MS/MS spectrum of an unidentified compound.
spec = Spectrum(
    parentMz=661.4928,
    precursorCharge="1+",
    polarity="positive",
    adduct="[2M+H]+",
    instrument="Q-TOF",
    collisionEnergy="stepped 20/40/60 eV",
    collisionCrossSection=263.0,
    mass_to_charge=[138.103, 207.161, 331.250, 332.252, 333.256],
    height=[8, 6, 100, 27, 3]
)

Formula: C19H30N4O
Smiles: O=C(CCC1CCCC1)N1CCCC1c1nnc2n1CCCCC2
